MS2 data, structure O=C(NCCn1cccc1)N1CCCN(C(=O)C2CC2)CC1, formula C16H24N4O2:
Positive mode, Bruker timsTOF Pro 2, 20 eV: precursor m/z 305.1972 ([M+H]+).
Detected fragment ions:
**intense, > 30 %** 169.134 [C9H17N2O+]
**moderate, 5–30 %** 101.108 [C5H13N2+]	126.092 [C7H12NO+]	127.088 [C6H11N2O+]	137.072 [C7H9N2O+]	195.114 [C10H15N2O2+]	238.155 [C12H20N3O2+]	305.198 [C16H25N4O2+]
Ion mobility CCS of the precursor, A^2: 165.0
